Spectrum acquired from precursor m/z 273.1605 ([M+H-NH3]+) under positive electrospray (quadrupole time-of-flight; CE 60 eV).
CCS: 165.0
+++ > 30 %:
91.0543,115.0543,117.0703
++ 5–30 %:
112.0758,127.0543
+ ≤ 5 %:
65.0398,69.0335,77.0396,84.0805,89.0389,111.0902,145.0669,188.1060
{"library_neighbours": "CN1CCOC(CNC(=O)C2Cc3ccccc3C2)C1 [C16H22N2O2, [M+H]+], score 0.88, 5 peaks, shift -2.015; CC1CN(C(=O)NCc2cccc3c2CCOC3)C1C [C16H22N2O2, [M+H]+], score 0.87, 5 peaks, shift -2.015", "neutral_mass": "289.1790", "formula": "C16H23N3O2", "fragments": "127.0543 C10H7+; 117.0703 C9H9+; 115.0543 C9H7+; 112.0758 C6H10NO+; 91.0543 C7H7+; 69.0335 C4H5O+", "diagnostic_ions": "91.0543 = benzyl/tropylium", "smiles": "CC1(C)C(=O)NCCN1C(=O)CCC(N)c1ccccc1"}
